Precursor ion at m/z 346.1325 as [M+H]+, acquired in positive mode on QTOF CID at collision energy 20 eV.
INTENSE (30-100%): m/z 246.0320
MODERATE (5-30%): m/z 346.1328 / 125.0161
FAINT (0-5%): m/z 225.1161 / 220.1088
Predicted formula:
C18H20ClN3O2
Formula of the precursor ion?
C18H21ClN3O2+
Rings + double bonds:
10
Structure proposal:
CC1CNCCN1C(=O)c1ccc(=O)n(Cc2ccccc2Cl)c1
